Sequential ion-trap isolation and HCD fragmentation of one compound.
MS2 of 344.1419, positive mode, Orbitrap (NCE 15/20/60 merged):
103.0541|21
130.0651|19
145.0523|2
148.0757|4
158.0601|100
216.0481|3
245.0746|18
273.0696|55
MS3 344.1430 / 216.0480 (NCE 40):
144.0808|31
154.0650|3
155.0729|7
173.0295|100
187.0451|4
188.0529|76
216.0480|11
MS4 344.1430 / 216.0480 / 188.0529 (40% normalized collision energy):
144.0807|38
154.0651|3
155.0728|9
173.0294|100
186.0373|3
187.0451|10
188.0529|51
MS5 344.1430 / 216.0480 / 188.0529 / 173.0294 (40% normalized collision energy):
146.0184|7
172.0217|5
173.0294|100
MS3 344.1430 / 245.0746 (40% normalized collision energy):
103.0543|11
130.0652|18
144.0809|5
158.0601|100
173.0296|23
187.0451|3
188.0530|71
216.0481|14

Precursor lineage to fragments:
C18H22N3O2S+, minus C6H12N2O gives C12H10NOS+, minus CO gives C11H10NS+, minus CH3 gives C10H7NS+
C18H22N3O2S+, minus C5H9NO gives C13H13N2OS+
Q: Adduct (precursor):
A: [M+H]+
Q: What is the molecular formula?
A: C18H21N3O2S
Q: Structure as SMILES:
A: C1SCN(C(=O)c2cc3cccc(C)c3[nH]2)C1C(=O)NCC1CC1
